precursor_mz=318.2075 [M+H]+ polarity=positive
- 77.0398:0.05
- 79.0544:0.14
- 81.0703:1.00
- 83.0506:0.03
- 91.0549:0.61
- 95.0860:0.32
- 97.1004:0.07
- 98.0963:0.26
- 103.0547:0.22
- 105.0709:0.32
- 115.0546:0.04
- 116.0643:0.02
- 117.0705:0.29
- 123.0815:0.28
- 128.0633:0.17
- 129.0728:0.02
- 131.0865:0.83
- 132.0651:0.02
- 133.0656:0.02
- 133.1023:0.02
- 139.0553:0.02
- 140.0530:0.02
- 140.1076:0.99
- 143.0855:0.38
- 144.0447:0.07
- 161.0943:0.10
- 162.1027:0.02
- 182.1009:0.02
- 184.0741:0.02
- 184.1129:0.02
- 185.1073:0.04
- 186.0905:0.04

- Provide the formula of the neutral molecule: C19H27NO3
- What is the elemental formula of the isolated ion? C19H28NO3+
- Assigned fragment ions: 140.1076 C8H14NO+; 131.0865 C10H11+; 81.0703 C6H9+
- Elucidated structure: C1CCCC(O)(CC(=O)NC2(c3ccccc3)CCOCC2)C1
- What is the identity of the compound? 2-(1-hydroxycyclohexyl)-N-(4-phenyloxan-4-yl)acetamide
- MS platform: Bruker timsTOF Pro 2
- Which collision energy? 40 eV
- Collision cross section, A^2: 176.2
